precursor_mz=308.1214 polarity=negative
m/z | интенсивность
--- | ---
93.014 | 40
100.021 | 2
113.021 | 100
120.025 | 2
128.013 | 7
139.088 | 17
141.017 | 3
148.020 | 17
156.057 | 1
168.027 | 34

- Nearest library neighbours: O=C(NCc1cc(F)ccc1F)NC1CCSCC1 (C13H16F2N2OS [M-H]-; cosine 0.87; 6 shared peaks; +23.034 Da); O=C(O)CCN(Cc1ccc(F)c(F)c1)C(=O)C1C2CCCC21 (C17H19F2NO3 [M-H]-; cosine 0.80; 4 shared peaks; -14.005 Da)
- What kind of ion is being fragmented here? [M-H]-
- Formula: C15H17F2N3O2
- Annotate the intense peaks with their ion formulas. 168.027 C8H4F2NO-, 128.013 C8H2NO-, 113.021 C6H3F2-, 93.014 C6H2F-
- Neutral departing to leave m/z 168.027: C7H12N2O
- Output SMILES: O=C1CN(C(=O)NCc2cc(F)ccc2F)CN1CC1CC1
- Library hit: 3-(cyclopropylmethyl)-N-[(2,5-difluorophenyl)methyl]-4-oxoimidazolidine-1-carboxamide
- Instrument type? Bruker timsTOF Pro 2
- Which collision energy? 40 eV
- CCS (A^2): 175.2
